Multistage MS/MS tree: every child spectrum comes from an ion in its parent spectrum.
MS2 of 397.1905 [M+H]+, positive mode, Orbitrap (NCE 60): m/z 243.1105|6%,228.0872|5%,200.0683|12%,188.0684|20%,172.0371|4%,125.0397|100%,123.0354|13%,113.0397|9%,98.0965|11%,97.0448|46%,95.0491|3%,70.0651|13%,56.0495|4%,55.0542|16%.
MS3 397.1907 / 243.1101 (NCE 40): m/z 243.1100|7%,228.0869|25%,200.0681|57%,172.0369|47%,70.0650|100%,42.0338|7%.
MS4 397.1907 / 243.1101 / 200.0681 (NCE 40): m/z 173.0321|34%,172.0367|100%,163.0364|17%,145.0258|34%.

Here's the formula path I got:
C21H25F4N2O+, minus C9H11FO gives C12H14F3N2+, minus C2H5N gives C10H9F3N+
{"formula": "C21H24F4N2O", "smiles": "Fc1ccc(OCCCCN2CCN(c3cccc(C(F)(F)F)c3)CC2)cc1"}
